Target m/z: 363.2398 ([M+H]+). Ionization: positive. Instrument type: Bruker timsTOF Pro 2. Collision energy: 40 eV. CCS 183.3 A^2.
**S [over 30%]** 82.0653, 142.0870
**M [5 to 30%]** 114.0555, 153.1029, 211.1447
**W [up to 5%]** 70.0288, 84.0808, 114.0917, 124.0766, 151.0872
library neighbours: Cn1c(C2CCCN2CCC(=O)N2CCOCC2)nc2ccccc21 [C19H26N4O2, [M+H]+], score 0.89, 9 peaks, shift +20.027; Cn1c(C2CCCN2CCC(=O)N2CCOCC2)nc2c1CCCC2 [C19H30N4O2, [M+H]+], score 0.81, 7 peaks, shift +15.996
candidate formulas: C19H30N4O3 (+2.0 ppm), C19H38O2S2 (+3.3 ppm), C14H30F4N4O2 (+5.6 ppm), C12H27FN10O2 (+6.3 ppm), C24H30N2O (-9.1 ppm); 23 CHNOPSFCl formulas within 10 ppm
formula: C19H30N4O3
fragments: 211.1447 C11H19N2O2+; 153.1029 C8H13N2O+; 142.0870 C7H12NO2+; 114.0555 C5H8NO2+; 82.0653 C5H8N+
smiles: CN(C)Cc1cc(OC2CCN(CCC(=O)N3CCOCC3)C2)ccn1
name: 3-[3-({2-[(dimethylamino)methyl]pyridin-4-yl}oxy)pyrrolidin-1-yl]-1-(morpholin-4-yl)propan-1-one
